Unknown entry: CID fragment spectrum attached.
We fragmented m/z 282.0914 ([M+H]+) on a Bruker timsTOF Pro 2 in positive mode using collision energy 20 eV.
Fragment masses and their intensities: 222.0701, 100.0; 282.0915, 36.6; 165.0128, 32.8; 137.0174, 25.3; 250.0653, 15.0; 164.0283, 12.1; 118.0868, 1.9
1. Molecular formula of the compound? C12H15N3O3S
2. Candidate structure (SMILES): COC(=O)C(C)(C)NC(=O)Cc1cn2ccsc2n1
3. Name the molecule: methyl 2-(2-{imidazo[2,1-b][1,3]thiazol-6-yl}acetamido)-2-methylpropanoate
